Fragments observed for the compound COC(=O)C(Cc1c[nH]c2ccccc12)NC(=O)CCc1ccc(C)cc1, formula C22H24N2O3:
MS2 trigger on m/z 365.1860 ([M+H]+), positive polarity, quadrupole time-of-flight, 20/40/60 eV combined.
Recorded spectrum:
strong (>30%): 105.0705 [C8H9+] 132.0816 [C9H10N+] 159.0924 [C10H11N2+] 160.0764 [C10H10NO+] 202.0870 [C12H12NO2+] 219.1131 [C12H15N2O2+] 305.1654 [C20H21N2O+]
medium (5-30%): 115.0550 [C9H7+] 119.0863 [C9H11+] 130.0659 [C9H8N+] 142.0660 [C10H8N+] 143.0732 [C10H9N+] 145.0525 [C9H7NO+] 170.0606 [C11H8NO+]
Ion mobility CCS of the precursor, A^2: 182.8
